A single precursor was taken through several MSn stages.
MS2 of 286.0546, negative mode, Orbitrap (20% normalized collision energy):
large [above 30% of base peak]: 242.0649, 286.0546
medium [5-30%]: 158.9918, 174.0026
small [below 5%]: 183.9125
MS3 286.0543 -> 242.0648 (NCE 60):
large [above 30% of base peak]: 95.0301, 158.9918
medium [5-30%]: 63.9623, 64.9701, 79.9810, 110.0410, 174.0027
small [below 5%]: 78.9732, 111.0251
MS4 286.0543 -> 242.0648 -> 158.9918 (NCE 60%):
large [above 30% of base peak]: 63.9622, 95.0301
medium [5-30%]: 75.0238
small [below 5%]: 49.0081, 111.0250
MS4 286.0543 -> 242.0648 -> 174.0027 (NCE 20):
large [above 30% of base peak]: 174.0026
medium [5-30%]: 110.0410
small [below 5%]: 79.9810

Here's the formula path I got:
C12H13FNO4S- -(CO2)-> C11H13FNO2S- -(C5H9N)-> C6H4FO2S-
C12H13FNO4S- -(CO2)-> C11H13FNO2S- -(C5H8)-> C6H5FNO2S-
Adduct: [M-H]-
Formula: C12H14FNO4S
Smiles: O=C(O)C1CCN(S(=O)(=O)c2ccc(F)cc2)CC1
Name: 1-[(4-fluorophenyl)sulfonyl]-4-piperidinecarboxylic acid
